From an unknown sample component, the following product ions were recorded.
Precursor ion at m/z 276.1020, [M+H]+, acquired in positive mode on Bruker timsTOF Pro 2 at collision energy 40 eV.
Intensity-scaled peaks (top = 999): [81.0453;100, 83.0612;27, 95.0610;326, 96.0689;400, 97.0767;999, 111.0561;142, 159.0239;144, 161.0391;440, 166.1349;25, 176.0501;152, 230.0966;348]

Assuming [M+H]+, what neutral mass results? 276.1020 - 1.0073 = 275.0947 Da.
32 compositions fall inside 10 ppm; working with C10H17N3O4S (+2.7 ppm; RDBE 4).
Fragments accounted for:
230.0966 C9H16N3O2S+, loss of formic acid (or H2O + CO) (CH2O2)
176.0501 C5H10N3O2S+, loss of C5H8O2
161.0391 C5H9N2O2S+, loss of C5H9NO2
159.0239 C5H7N2O2S+, loss of C5H11NO2
97.0767 C5H9N2+, loss of C5H9NO4S
96.0689 C5H8N2+, loss of C5H10NO4S
95.0610 C5H7N2+, loss of C5H11NO4S
81.0453 C4H5N2+, loss of C6H13NO4S
Matched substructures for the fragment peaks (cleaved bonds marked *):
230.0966 *C(NS(=O)(=O)c1c(C)cnn1C)C(C)C
176.0501 *NS(=O)(=O)c1c(C)cnn1C
161.0391 *S(=O)(=O)c1c(C)cnn1C
159.0239 *S(=O)(=O)c1c(C)cnn1C
Confirmed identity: 2-(1,4-dimethyl-1H-pyrazole-5-sulfonamido)-3-methylbutanoic acid, C10H17N3O4S, Cc1cnn(C)c1S(=O)(=O)NC(C(=O)O)C(C)C
